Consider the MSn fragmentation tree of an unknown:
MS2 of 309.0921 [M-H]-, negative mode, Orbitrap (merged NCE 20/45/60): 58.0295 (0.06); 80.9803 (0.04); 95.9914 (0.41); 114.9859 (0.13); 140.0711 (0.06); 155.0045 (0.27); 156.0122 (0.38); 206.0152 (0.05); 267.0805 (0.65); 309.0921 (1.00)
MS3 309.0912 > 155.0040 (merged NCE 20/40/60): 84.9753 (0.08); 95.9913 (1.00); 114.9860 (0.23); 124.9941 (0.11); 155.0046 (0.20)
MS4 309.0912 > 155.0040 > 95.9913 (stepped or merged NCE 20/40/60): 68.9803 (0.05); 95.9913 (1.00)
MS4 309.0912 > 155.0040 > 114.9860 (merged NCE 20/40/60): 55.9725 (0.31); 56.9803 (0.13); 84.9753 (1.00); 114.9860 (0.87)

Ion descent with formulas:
C14H17N2O4S- -(C8H12NO2)-> C6H5NO2S- -(C2H3O2)-> C4H2NS-
C14H17N2O4S- -(C8H12NO2)-> C6H5NO2S- -(C2H2N)-> C4H3O2S-
Question: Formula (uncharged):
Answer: C14H18N2O4S
Question: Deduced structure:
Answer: CC(=O)N1CCC(C)(C(=O)Nc2cc(C(=O)OC)cs2)C1
